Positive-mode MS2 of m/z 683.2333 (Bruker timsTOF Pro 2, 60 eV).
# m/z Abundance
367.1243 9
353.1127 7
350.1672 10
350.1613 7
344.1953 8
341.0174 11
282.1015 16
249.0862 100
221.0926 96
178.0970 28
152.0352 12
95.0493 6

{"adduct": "[2M+Na]+", "neutral_mass": "330.1216", "formula": "C17H18N2O5", "smiles": "Cc1ccc(C2CCCN2C(=O)COc2ccc([N+](=O)[O-])cc2)o1"}
